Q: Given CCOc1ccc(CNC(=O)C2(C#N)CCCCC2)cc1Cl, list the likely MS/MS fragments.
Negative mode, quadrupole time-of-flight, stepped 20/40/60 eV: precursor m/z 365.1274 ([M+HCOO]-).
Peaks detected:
106.0667 20 C7H8N-
108.0816 43 C7H10N-
210.0297 2
210.0373 4
319.1215 100 C17H20ClN2O2-
